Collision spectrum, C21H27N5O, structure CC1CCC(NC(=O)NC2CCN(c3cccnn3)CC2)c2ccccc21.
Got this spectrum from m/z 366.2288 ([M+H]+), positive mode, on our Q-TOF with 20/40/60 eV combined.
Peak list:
**intense, > 30 %** 108.0561 145.1014 205.1089 222.1352
**moderate, 5–30 %** 91.0548 105.0703 117.0703 130.0780 134.0717 162.1031 179.1295 366.2290
**faint, ≤ 5 %** 81.0452 115.0547 116.0620 129.0702 143.0859
Ion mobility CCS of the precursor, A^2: 190.4
